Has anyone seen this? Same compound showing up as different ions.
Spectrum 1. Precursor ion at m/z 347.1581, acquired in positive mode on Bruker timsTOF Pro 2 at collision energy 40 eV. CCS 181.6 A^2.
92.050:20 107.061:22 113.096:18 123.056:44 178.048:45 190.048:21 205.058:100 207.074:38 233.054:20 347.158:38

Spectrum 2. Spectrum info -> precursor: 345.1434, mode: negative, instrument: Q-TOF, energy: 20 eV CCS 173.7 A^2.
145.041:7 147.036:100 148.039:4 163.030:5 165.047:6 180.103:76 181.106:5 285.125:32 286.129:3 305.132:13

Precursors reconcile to 346.1508 from 347.1581 as [M+H]+; 346.1507 from 345.1434 as [M-H]-.
formula	C16H21F3N2O3
fragments	from the [M+H]+ precursor, 207.074 C8H10F3N2O+; 205.058 C8H8F3N2O+; 190.048 C8H7F3NO+; 178.048 C7H7F3NO+; 107.061 C6H7N2+
name	2-ethyl-N-{[3-(2,2,2-trifluoroethoxy)pyridin-4-yl]methyl}oxane-3-carboxamide
smiles	C1(CC)OCCCC1C(=O)NCc1ccncc1OCC(F)(F)F
